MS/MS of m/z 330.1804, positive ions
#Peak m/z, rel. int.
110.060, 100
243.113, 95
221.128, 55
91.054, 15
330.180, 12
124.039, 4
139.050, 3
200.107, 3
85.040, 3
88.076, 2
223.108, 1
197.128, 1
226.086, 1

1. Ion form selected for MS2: [M+H]+
2. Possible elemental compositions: C14H27F3NO2P (-0.1 ppm), C18H23N3O3 (-2.5 ppm), C11H28FN5OS2 (+3.6 ppm), C11H29ClN5O2P (-4.9 ppm); 18 CHNOPSFCl formulas within 5 ppm
3. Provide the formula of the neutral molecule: C18H23N3O3
4. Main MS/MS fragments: 243.113 C14H15N2O2+, 221.128 C12H17N2O2+, 110.060 C6H8NO+, 91.054 C7H7+
5. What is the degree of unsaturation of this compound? 9
6. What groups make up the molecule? tertiary amine; urea; benzene ring; morpholine; furan
7. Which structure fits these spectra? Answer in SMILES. O=C(NCc1ccccc1)NCC(c1ccco1)N1CCOCC1
8. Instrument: Orbitrap ID-X
9. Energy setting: NCE 20%
